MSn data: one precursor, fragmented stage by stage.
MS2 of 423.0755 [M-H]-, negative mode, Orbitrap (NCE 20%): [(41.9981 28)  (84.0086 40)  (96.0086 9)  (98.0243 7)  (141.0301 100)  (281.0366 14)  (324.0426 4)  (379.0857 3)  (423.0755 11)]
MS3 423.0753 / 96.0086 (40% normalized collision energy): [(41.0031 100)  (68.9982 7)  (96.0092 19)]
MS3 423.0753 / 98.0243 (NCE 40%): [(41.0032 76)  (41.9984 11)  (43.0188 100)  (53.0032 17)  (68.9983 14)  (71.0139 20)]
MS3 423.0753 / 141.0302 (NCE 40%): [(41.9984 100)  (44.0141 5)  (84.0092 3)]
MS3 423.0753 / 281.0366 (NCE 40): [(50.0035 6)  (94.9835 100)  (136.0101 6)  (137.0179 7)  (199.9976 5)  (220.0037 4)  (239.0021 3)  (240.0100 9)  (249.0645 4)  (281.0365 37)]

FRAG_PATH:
C18H14F3N4O3S-, minus C14H12F3N3OS gives C4H2NO2-
C18H14F3N4O3S-, minus C14H10F3N3OS gives C4H4NO2-
C18H14F3N4O3S-, minus C5H6N2O3 gives C13H8F3N2S-
formula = C18H15F3N4O3S
smiles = C1NC(=O)OC1CNC(=O)c1cc2c(C)nn(-c3cccc(C(F)(F)F)c3)c2s1
